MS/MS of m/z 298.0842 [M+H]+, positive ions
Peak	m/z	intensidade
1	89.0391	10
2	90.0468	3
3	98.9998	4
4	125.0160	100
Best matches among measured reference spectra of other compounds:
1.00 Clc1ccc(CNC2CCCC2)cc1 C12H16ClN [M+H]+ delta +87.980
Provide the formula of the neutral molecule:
C14H16ClNO4
Annotated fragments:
125.0160 C7H6Cl+, 89.0391 C7H5+
Lost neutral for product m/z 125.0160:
C7H11NO4
In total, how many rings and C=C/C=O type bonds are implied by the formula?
7
Anyone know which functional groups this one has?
carboxylic acid; amide; benzene ring; aryl chloride
Structure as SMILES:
O=C(O)CN(C(=O)COCc1ccccc1Cl)C1CC1
Instrument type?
Bruker timsTOF Pro 2
Collision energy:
20/40/60 eV combined
Collision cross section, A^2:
163.0
